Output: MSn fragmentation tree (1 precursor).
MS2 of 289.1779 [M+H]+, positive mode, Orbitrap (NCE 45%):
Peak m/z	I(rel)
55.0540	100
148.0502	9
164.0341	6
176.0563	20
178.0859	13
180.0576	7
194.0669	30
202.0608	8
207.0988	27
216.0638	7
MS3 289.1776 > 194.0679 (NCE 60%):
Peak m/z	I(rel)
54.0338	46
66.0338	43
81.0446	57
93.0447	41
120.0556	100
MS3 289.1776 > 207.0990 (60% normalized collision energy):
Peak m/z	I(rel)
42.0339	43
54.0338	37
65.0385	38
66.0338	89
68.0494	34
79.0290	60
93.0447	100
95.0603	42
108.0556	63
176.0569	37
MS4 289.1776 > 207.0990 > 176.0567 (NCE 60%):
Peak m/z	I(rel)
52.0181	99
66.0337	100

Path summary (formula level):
C14H21N6O+ -(C6H10)-> C8H11N6O+ -(CH5N)-> C7H6N5O+
Formula	C14H20N6O
Smiles	CN(C(=O)c1n[nH]nc1-c1ccnn1C)C1CC(C)(C)C1
